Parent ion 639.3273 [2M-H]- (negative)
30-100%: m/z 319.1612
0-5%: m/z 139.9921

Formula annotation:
C16H24N4OS
Give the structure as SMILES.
CC(NC(=O)CSc1nnc[nH]1)C12CC3CC(CC(C3)C1)C2
Compound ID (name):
N-[1-(adamantan-1-yl)ethyl]-2-(4H-1,2,4-triazol-3-ylsulfanyl)acetamide
Which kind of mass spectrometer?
Bruker timsTOF Pro 2
Which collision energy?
20/40/60 eV combined
CCS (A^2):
248.8
